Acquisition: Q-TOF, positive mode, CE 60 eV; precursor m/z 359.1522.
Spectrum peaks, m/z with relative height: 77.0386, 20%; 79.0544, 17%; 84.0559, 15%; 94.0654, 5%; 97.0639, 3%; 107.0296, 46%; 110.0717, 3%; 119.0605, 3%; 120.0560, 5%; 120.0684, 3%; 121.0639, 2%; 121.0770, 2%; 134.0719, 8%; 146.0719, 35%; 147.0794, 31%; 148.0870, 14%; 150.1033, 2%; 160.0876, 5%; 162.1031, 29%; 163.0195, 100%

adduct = [M+H]+
precursor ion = C18H20FN4O3+
fragments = 163.0195 C9H4FO2+, 162.1031 C9H12N3+, 107.0296 C7H4F+, 79.0544 C6H7+, 77.0386 C6H5+
formula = C18H19FN4O3
smiles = Cn1cnnc1C1CC(O)C(CNC(=O)c2cc3cccc(F)c3o2)C1
